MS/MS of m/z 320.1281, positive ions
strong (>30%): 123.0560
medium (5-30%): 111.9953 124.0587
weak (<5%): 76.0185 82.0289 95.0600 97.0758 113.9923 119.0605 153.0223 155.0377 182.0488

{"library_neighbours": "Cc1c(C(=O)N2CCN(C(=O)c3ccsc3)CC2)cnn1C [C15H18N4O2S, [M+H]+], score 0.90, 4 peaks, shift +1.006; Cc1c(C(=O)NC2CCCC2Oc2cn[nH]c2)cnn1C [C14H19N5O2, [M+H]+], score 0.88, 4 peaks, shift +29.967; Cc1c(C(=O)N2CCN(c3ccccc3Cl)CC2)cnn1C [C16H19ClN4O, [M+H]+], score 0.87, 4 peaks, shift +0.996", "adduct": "[M+H]+", "neutral_mass": "319.1200", "formula": "C15H18ClN5O", "fragments": "155.0377 C7H8ClN2+; 153.0223 C7H6ClN2+; 123.0560 C6H7N2O+; 111.9953 C5H3ClN+", "smiles": "c1(N2CCN(C(=O)c3cc(C)nn3C)CC2)ccc(Cl)cn1", "name": "1-(5-chloropyridin-2-yl)-4-(1,3-dimethyl-1H-pyrazole-5-carbonyl)piperazine", "instrument": "Bruker timsTOF Pro 2", "collision_energy": "60 eV", "ccs": "176.3"}
